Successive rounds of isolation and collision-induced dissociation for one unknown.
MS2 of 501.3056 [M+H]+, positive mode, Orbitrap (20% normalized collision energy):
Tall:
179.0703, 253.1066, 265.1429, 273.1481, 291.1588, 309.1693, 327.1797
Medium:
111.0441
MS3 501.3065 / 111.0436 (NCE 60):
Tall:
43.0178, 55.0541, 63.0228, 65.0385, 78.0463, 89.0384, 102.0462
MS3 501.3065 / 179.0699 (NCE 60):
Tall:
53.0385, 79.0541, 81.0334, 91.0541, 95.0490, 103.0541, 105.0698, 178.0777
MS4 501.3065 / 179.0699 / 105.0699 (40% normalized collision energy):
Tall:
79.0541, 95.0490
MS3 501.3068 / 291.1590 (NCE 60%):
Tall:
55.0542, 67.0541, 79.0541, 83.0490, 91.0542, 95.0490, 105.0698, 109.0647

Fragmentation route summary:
C26H45O9+, minus C20H38O7 gives C6H7O2+
C26H45O9+, minus C16H34O6 gives C10H11O3+, minus C2H2O3 gives C8H9+
C26H45O9+, minus C9H22O5 gives C17H23O4+
FORMULA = C26H44O9
NP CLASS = Polyketides > Linear polyketides
NAME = Mupirocin
SMILES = CC(=CC(=O)OCCCCCCCCC(=O)O)CC1OCC(CC2OC2C(C)C(C)O)C(O)C1O
